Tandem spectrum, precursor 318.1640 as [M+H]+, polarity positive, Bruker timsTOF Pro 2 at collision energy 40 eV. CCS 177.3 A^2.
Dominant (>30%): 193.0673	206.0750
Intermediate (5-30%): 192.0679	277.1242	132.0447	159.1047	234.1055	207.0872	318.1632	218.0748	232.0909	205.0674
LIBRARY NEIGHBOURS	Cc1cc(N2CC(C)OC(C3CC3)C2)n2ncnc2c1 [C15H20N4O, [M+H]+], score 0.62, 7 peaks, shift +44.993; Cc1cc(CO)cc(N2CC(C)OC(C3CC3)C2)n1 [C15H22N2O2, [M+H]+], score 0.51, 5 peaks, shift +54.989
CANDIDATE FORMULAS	C17H23N3OS (+1.7 ppm), C14H24FN3O2S (-1.9 ppm), C9H22ClF2N7O (+7.8 ppm), C11H23ClF3N5 (-8.5 ppm); 30 CHNOPSFCl formulas within 10 ppm
FORMULA	C17H23N3OS
FRAGMENTS	277.1242 C14H19N3OS+, 234.1055 C12H16N3S+, 232.0909 C12H14N3S+, 218.0748 C11H12N3S+, 206.0750 C10H12N3S+
GROUPS	thiazole
NAME	4-[2,5-dimethyl-1-(prop-2-en-1-yl)-1H-pyrrol-3-yl]-N-[(oxolan-2-yl)methyl]-1,3-thiazol-2-amine
SMILES	C=CCn1c(C)cc(-c2csc(NCC3CCCO3)n2)c1C
